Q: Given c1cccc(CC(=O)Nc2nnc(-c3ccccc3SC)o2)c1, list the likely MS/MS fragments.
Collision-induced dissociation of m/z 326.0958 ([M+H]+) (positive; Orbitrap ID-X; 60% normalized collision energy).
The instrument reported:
mass=166.0319, height=100
mass=150.0369, height=92
mass=91.0538, height=90 (C7H7+)
mass=151.0083, height=69
mass=150.0242, height=54 (C7H6N2S+)
mass=123.0259, height=33 (C7H7S+)
mass=149.0291, height=17
mass=44.9792, height=9 (CHS+)
mass=121.0103, height=6 (C7H5S+)
mass=94.0647, height=5
mass=117.0569, height=4 (C8H7N+)
mass=165.0479, height=4 (C8H9N2S+)
mass=159.0913, height=4
mass=134.0056, height=4
mass=208.0538, height=3 (C9H10N3OS+)
mass=161.0583, height=3 (C8H7N3O+)
mass=148.0211, height=3
mass=191.0269, height=3 (C9H7N2OS+)
mass=138.0369, height=3
mass=109.0102, height=3 (C6H5S+)
